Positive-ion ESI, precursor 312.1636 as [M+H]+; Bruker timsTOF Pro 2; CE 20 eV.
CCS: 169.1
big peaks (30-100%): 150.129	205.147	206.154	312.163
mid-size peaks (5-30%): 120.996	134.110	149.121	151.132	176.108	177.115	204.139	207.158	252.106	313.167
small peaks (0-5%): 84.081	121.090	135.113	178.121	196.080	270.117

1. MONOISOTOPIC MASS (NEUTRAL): 311.1555
2. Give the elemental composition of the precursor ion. C16H26NO3S+
3. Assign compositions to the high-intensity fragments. 206.154 C13H20NO+; 205.147 C13H19NO+; 204.139 C13H18NO+; 177.115 C11H15NO+; 176.108 C11H14NO+; 150.129 C10H16N+; 149.121 C10H15N+; 120.996 C3H5O3S+
4. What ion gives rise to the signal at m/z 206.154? C13H20NO+
5. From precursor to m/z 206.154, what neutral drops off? C3H6O2S
6. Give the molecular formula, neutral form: C16H25NO3S
7. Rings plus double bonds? 5
8. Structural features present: amide, benzene ring
9. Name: N-(3,5-dimethylphenyl)-N-ethyl-2-(propane-2-sulfonyl)propanamide
10. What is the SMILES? CCN(C(=O)C(C)S(=O)(=O)C(C)C)c1cc(C)cc(C)c1
